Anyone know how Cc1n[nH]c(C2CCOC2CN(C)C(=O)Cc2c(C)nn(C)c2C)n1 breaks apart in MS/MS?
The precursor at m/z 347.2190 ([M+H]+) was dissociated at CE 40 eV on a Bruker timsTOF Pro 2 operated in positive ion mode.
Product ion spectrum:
122.0720 2
123.0925 100
124.0911 16
136.0879 9
138.1034 5
151.0878 5
166.0984 86
182.1308 2
197.1405 6
Collision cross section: 185.7
